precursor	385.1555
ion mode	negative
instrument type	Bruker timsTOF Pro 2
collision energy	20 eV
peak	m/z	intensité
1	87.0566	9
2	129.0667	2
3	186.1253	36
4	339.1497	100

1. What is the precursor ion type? [M+HCOO]-
2. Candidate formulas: C15H24N4O3S (+1.1 ppm), C12H28N4O3S2 (-8.8 ppm), C15H29FO3S2 (+9.1 ppm); 45 CHNOPSFCl formulas within 10 ppm
3. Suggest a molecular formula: C15H24N4O3S
4. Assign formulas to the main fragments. 339.1497 C15H23N4O3S-; 186.1253 C8H16N3O2-; 87.0566 C3H7N2O-
5. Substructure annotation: amide; tertiary amine; urea; morpholine; thiophene
6. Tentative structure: Cc1ccsc1CNC(=O)N1CCOC(CN(C)CC(N)=O)C1
